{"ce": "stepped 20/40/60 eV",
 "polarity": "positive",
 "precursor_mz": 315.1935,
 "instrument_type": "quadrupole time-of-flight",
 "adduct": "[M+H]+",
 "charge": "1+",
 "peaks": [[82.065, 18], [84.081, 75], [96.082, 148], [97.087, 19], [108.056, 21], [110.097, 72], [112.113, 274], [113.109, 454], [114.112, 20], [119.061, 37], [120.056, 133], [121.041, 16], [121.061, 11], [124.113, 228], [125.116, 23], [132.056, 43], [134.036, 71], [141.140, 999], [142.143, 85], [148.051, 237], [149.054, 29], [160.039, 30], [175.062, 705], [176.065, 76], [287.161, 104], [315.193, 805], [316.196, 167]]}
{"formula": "C16H22N6O", "smiles": "CN1CCCC2C1CCN2C(=O)c1c[nH]nc1-c1cnn(C)c1"}
